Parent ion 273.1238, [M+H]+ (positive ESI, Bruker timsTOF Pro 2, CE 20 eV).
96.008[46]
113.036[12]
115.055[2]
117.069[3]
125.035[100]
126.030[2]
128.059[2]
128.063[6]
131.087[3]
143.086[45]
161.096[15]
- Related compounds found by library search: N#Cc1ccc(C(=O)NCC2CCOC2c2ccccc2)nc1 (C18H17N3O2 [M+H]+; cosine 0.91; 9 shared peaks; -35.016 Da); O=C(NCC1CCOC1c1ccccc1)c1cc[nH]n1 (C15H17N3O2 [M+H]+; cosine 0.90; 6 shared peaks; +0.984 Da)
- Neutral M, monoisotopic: 272.1161
- What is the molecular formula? C15H16N2O3
- Fragment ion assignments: 143.086 C11H11+; 125.035 C5H5N2O2+; 96.008 C4H2NO2+
- Output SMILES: O=C(NCC1CCOC1c1ccccc1)c1cocn1
